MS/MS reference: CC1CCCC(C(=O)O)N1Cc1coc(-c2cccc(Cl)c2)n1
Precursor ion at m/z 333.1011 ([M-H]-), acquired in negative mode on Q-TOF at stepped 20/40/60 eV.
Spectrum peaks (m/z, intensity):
333.100 = 1.00
289.111 = 0.57
287.098 = 0.02
177.103 = 0.16
154.008 = 0.03
Collision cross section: 197.7
